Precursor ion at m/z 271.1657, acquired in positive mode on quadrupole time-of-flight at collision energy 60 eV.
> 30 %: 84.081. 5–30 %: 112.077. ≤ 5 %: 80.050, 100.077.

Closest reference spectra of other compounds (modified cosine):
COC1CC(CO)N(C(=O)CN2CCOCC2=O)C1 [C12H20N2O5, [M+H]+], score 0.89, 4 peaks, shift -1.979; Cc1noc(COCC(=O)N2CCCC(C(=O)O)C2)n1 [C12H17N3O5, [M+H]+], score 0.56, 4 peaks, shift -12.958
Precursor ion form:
[M+H]+
Formula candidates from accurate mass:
C13H22N2O4 (+1.7 ppm), C7H23N6O3P (+5.5 ppm), C11H19FN6O (-7.5 ppm), C13H23ClN4 (-10.0 ppm); 13 CHNOPSFCl formulas within 10 ppm
Formula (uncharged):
C13H22N2O4
Which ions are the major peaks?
112.077 C6H10NO+, 84.081 C5H10N+
Structure, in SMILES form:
COC1CC(CO)N(C(=O)CN2CCCCC2=O)C1
